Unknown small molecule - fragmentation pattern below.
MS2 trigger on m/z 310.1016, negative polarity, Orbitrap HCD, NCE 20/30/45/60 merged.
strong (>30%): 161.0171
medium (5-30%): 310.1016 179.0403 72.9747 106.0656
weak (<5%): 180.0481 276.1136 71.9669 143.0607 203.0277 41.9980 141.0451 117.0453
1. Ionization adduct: [M-H]-
2. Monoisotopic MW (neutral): 311.1092
3. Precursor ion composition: C17H16N3OS-
4. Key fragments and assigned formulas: 179.0403 C9H9NOS-; 161.0171 C8H5N2S-; 72.9747 C2HOS-
5. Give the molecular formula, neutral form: C17H17N3OS
6. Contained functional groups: amide; thioether; benzene ring; imidazole
7. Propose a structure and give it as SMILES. Cc1ccc(NC(=O)CSCc2nc3ccccc3[nH]2)cc1
